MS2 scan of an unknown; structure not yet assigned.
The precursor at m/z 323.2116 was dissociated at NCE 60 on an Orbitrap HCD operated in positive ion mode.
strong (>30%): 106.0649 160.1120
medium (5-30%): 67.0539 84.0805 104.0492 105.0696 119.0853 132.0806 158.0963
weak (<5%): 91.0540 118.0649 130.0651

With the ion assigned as [M+H]+, the free molecule has mass 323.2116 - 1.0073 = 322.2043.
Formula: C21H26N2O, -0.6 ppm, RDBE 10 (one of 7 candidates at 5 ppm).
Proposed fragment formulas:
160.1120 C11H14N+, loss of C10H13NO
158.0963 C11H12N+, loss of C10H15NO
132.0806 C9H10N+, loss of C12H17NO
119.0853 C9H11+, loss of C12H16N2O
106.0649 C7H8N+, loss of C14H19NO
105.0696 C8H9+, loss of C13H18N2O
84.0805 C5H10N+, loss of C16H17NO
Fragment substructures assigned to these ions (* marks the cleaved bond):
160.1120 *CC1CCCN1c1ccccc1
158.0963 *CC1CCCN1c1ccccc1
132.0806 *CCCN(*)c1ccccc1
119.0853 *CCc1ccccc1C
The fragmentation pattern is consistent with Cc1ccccc1CCC(=O)NCC1CCCN1c1ccccc1, formula C21H26N2O.
